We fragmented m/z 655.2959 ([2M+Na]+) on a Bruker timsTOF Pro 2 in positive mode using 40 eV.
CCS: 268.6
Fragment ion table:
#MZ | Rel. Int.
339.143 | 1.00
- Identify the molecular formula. C16H20N4O3
- What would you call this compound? methyl 2-methyl-2-{[5-methyl-1-(4-methylphenyl)-1H-1,2,3-triazol-4-yl]formamido}propanoate
- Inferred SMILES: COC(=O)C(C)(C)NC(=O)c1nnn(-c2ccc(C)cc2)c1C
